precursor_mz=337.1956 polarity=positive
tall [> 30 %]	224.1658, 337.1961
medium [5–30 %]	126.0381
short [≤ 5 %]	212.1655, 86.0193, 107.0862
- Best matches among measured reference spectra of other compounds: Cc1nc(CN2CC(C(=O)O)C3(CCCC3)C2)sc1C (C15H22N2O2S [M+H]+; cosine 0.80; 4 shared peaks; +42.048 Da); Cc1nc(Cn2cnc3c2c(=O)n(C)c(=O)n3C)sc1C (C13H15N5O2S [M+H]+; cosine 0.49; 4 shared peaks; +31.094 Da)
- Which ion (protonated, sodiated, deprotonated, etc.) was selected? [M+H]+
- Predicted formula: C18H28N2O2S
- Calculated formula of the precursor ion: C18H29N2O2S+
- Assign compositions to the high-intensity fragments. 224.1658 C13H22NO2+; 212.1655 C12H22NO2+; 126.0381 C6H8NS+
- Structure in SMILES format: C1CC(CC(=O)O)CCC12CCN(Cc1nc(C)c(C)s1)CC2
- What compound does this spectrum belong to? 2-{3-[(4,5-dimethyl-1,3-thiazol-2-yl)methyl]-3-azaspiro[5.5]undecan-9-yl}acetic acid
- MS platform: Bruker timsTOF Pro 2
- Which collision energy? stepped 20/40/60 eV
